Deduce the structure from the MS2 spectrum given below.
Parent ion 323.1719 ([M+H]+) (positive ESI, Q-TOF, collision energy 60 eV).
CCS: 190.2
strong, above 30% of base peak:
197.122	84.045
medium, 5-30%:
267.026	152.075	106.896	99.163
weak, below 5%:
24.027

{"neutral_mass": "322.1641", "precursor_ion": "C15H23N4O4+", "fragments": "84.045 C4H6NO+", "formula": "C15H22N4O4", "rdbe": "7", "groups": "amide, imide, tertiary amine, piperazine", "smiles": "C=CCNC(=O)CN1CCN(C(=O)CN2C(=O)CCC2=O)CC1"}
